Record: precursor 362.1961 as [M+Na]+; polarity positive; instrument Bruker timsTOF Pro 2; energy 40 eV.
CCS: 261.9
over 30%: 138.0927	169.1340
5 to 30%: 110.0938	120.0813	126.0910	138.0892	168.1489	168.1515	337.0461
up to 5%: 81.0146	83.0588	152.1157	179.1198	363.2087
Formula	C19H25N5O
Groups	amide, tertiary amine, benzene ring, pyrrolidine
Smiles	O=C(CN1CCCC1Cn1cncn1)NC1CCCc2ccccc21
